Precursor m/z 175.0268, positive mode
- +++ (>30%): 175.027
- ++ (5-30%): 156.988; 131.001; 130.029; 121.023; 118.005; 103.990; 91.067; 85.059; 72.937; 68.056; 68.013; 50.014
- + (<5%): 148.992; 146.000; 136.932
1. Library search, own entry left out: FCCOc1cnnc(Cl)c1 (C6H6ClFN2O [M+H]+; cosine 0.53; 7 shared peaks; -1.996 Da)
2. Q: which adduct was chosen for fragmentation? [M+H]+
3. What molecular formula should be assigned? C6H7ClN2O2
4. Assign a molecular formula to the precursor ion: C6H8ClN2O2+
5. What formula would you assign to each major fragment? 131.001 C4H4ClN2O+, 130.029 C5H7ClN2+
6. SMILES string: COc1cc(Cl)nnc1OC
7. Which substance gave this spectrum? 6-CHLORO-3,4-DIMETHOXYPYRIDAZINE
8. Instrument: Orbitrap ID-X, MSn scans merged into one pseudo-MS2
9. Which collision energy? merged NCE 20/40/45/60
